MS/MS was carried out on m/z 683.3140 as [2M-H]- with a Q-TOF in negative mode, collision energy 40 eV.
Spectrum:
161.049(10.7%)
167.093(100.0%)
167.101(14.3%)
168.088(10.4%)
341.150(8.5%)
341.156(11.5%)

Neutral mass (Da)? 342.1604. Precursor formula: C34H37F2N12O2-. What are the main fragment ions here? 167.093 C7H11N4O-. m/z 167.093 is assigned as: C7H11N4O-. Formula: C17H19FN6O. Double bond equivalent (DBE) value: 11. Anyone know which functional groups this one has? methoxy; tertiary amine; benzene ring; pyrrolidine; pyrazole; aryl fluoride. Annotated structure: COC1CN(Cc2c[nH]nc2-c2ccc(F)cc2)CC1c1c[nH]nn1.
